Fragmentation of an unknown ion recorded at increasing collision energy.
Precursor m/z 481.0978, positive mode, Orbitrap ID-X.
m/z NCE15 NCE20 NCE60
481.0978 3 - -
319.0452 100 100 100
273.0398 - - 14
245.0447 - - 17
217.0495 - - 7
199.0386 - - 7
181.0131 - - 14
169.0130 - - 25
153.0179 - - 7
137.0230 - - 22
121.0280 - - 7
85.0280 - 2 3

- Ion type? [M+H]+
- What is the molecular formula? C21H20O13
- Ontology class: Flavonoids / Flavonoid glycosides
- What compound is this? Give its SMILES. O=c1c(O)c(-c2ccc(O)c(O)c2)oc2cc(OC3OC(CO)C(O)C(O)C3O)c(O)c(O)c12
- Which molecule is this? Quercetagitrin
